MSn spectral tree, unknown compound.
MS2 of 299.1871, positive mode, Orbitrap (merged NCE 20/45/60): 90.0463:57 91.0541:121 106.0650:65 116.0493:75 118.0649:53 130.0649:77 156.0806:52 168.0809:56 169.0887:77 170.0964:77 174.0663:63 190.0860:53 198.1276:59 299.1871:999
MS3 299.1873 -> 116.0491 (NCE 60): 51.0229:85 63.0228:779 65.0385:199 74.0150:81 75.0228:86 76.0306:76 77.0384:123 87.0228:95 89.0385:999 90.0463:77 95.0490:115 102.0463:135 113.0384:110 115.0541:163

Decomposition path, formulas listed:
C17H23N4O+ -(C9H17N3O)-> C8H6N+
- Ionized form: [M+H]+
- Empirical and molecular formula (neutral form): C17H22N4O
- Exam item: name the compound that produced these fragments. N-{[3-(4-cyclopentyl-1H-1,2,3-triazol-1-yl)phenyl]methyl}propanamide
- Give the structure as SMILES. CCC(=O)NCc1cccc(-n2cc(C3CCCC3)nn2)c1
